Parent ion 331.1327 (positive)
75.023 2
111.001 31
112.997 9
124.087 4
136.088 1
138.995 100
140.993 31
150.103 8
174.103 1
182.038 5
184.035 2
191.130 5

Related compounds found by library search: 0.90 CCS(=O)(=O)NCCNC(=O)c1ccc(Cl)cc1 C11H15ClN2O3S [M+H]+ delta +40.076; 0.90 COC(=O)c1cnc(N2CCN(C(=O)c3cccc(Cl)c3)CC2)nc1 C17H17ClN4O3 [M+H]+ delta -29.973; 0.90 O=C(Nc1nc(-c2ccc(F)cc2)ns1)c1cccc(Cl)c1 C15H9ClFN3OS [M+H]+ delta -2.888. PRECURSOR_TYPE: [M+H]+. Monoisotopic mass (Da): 330.1247. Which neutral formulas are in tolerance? C17H19ClN4O (+2.1 ppm), C11H20F2N2O7 (+4.7 ppm), C16H23ClO5 (+6.1 ppm), C20H17F3O (+6.9 ppm), C14H23ClN4OS (-8.1 ppm); 62 CHNOPSFCl formulas within 10 ppm. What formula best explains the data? C17H19ClN4O. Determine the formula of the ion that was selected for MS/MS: C17H20ClN4O+. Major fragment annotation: 191.130 C10H15N4+; 182.038 C9H9ClNO+; 150.103 C8H12N3+; 138.995 C7H4ClO+; 124.087 C6H10N3+; 111.001 C6H4Cl+. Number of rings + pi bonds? 10. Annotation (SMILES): Cc1cnc(N2CCN(C(=O)c3cccc(Cl)c3)CC2)nc1C. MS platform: Bruker timsTOF Pro 2. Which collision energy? 40 eV. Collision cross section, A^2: 172.2.
